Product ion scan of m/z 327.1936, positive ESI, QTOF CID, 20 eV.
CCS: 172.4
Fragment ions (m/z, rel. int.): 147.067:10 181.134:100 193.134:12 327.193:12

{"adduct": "[M+H]+", "candidate_formulas": "C14H23FN6O2 (-1.0 ppm), C17H22N6O (+2.5 ppm), C13H27FN2O6 (+3.1 ppm), C14H26N6OS (-7.8 ppm); 33 CHNOPSFCl formulas within 10 ppm", "formula": "C17H22N6O", "fragments": "193.134 C11H17N2O+; 181.134 C10H17N2O+; 147.067 C7H7N4+", "groups": "nitrile; pyrazole; pyrimidine", "smiles": "CCn1nccc1C1OCCCC1CNc1nc(C)cc(C#N)n1"}
